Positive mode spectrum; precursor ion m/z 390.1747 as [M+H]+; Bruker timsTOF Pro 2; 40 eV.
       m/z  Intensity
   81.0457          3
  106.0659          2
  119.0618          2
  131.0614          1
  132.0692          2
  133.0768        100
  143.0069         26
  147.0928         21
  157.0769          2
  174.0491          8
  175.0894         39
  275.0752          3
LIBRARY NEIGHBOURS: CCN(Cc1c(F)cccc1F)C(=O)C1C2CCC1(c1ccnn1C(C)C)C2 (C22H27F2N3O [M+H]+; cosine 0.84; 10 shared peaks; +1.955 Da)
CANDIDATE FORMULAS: C21H25ClFN3O (+1.0 ppm), C16H31ClF2NO3P (-6.1 ppm), C14H21F6N5O (+6.2 ppm), C14H24FN7O3S (+7.4 ppm), C11H20F5N9O (-9.4 ppm); 88 CHNOPSFCl formulas within 10 ppm
FORMULA: C21H25ClFN3O
SMILES: C(C)(C)n1nccc1C12CCC(C1)C2C(=O)N(C)Cc1ccc(F)cc1Cl
